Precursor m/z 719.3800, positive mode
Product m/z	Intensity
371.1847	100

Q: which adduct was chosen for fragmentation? [2M+Na]+. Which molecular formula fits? C21H24N4O. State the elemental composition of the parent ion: C42H48N8NaO2+. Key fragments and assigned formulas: 371.1847 C21H24N4NaO+. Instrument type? Bruker timsTOF Pro 2. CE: stepped 20/40/60 eV. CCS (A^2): 263.7.
